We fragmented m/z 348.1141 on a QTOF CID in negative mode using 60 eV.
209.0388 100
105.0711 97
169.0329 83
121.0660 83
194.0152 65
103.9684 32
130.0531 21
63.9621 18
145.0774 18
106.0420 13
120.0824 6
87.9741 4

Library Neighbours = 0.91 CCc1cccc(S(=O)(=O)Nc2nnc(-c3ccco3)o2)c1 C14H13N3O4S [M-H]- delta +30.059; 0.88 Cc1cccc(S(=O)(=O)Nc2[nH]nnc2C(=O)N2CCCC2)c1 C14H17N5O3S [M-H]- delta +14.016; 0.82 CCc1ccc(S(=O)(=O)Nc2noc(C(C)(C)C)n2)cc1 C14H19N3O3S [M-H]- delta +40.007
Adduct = [M-H]-
Formula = C15H19N5O3S
Smiles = CCc1cccc(S(=O)(=O)Nc2[nH]nnc2C(=O)N2CCCC2)c1
